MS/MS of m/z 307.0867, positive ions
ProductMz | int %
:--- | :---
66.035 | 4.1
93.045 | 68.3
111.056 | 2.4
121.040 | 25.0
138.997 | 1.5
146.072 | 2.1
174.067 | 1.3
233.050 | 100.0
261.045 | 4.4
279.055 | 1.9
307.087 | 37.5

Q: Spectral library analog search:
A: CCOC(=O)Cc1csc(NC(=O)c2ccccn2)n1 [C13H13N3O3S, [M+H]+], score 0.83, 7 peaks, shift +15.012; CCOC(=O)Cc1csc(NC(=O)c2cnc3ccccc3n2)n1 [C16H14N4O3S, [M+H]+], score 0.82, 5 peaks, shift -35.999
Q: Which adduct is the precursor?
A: [M+H]+
Q: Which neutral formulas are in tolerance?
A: C13H14N4O3S (+2.5 ppm), C13H17ClF2N2S (+8.2 ppm), C10H18N4O3S2 (-8.5 ppm); 64 CHNOPSFCl formulas within 10 ppm
Q: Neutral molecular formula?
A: C13H14N4O3S
Q: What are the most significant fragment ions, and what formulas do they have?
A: 233.050 C10H9N4OS+, 121.040 C6H5N2O+, 93.045 C5H5N2+
Q: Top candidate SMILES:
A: CCOC(=O)Cc1csc(NC(=O)c2cnc(C)cn2)n1
Q: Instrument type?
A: Bruker timsTOF Pro 2
Q: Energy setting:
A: stepped 20/40/60 eV
Q: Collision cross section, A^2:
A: 172.5
